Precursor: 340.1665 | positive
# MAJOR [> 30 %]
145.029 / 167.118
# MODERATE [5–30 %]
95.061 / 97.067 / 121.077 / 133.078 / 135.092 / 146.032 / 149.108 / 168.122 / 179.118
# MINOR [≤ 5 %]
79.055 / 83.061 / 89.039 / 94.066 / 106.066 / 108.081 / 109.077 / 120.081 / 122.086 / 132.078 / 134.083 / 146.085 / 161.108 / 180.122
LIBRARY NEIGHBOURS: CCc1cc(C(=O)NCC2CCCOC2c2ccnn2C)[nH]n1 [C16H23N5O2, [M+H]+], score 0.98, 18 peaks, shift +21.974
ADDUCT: [M+H]+
FORMULA: C19H21N3O3
RDBE: 11
GROUPS: amide, benzene ring, furan, pyrazole
SMILES: Cn1nccc1C1OCCCC1CNC(=O)c1coc2ccccc12
NAME: rac-N-{[(2R,3S)-2-(1-methyl-1H-pyrazol-5-yl)oxan-3-yl]methyl}-1-benzofuran-3-carboxamide
INSTRUMENT: Bruker timsTOF Pro 2
COLLISION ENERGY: 40 eV
CCS: 181.1
